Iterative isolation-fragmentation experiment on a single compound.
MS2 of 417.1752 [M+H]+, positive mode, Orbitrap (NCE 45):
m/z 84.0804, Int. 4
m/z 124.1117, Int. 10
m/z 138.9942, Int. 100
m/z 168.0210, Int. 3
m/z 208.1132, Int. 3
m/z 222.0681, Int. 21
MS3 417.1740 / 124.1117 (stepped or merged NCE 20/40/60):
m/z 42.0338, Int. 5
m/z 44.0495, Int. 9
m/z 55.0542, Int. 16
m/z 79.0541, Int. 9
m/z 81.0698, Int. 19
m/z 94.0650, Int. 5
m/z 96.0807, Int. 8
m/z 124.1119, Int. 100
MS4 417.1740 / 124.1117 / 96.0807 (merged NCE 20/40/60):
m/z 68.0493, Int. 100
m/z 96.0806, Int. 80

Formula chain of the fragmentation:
C23H27ClFN2O2+, minus C15H13ClFNO2 gives C8H14N+, minus C2H4 gives C6H10N+
FORMULA	C23H26ClFN2O2
SMILES	O=C(c1ccc(Cl)cc1)N1CCC(N2CCC(Oc3ccccc3F)CC2)CC1
